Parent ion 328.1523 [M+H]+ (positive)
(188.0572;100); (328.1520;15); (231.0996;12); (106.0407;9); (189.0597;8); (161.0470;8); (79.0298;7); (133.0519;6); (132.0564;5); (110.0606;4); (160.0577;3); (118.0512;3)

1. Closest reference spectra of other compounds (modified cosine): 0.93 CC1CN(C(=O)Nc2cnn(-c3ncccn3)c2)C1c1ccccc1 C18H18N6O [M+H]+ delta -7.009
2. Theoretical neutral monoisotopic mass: 327.1444
3. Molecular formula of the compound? C15H17N7O2
4. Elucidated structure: Cc1noc(C)c1CN(C)C(=O)Nc1cnn(-c2ncccn2)c1
5. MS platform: Bruker timsTOF Pro 2
6. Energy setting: stepped 20/40/60 eV
7. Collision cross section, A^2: 177.5
